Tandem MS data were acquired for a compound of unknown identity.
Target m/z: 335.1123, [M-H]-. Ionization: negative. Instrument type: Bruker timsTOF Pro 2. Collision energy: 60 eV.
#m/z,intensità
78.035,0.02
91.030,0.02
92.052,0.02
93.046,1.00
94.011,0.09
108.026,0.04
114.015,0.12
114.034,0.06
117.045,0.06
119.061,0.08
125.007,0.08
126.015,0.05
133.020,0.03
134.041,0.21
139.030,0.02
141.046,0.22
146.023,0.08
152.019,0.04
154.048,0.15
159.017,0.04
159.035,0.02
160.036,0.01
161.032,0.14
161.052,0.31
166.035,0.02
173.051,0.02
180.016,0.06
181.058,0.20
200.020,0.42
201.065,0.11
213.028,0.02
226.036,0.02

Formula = C16H15F3N4O
Name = 1-(pyridin-3-yl)-3-{[5-(trifluoromethyl)pyridin-2-yl]amino}piperidin-2-one
Smiles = O=C1C(Nc2ccc(C(F)(F)F)cn2)CCCN1c1cccnc1
